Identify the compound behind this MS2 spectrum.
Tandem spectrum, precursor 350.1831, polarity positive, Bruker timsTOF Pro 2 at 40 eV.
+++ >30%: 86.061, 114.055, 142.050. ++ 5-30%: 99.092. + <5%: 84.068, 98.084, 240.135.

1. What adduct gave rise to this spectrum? [M+H]+
2. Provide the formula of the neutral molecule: C16H23N5O4
3. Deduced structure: CN1CCN(C(=O)CN2CCOCC2=O)CC1c1nc(C2CC2)no1
